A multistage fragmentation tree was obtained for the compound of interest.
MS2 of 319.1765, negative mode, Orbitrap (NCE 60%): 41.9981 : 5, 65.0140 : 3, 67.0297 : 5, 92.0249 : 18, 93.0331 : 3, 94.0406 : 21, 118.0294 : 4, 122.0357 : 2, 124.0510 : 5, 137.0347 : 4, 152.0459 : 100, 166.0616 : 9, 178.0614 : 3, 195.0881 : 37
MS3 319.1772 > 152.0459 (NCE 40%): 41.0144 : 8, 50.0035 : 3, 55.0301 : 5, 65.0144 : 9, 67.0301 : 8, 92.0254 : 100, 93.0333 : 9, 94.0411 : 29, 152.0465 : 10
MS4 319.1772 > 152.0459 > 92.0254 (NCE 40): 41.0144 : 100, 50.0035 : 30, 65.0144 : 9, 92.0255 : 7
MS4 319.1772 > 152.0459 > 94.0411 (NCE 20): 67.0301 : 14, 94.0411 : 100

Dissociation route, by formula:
C16H23N4O3- -(C10H17NO)-> C6H6N3O2- -(C2H4O2)-> C4H2N3-
C16H23N4O3- -(C10H17NO)-> C6H6N3O2- -(C2H2O2)-> C4H4N3-
How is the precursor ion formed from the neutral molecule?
[M-H]-
What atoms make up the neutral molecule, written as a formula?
C16H24N4O3
Elucidated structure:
C(=O)(OC)c1nccc(NCCNC(=O)CC2CCCCC2)n1
